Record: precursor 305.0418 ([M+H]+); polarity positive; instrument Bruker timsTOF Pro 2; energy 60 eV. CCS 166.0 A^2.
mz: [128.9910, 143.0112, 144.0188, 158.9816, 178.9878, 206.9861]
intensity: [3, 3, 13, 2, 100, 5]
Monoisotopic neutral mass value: 304.0339
Elemental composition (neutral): C11H8ClF3N4O
Write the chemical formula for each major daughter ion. 178.9878 C7H3ClF3+
Best-matching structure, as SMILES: Cn1cnnc1NC(=O)c1cc(Cl)cc(C(F)(F)F)c1
